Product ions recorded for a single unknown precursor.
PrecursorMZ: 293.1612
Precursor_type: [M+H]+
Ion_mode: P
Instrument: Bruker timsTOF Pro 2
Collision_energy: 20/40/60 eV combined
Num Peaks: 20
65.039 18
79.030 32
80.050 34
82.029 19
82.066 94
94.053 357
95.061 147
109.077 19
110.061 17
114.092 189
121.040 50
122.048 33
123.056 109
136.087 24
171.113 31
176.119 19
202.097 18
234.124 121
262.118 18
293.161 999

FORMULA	C14H20N4O3
SMILES	CNC(=O)C1(COC)CCCN1C(=O)c1cnnc(C)c1
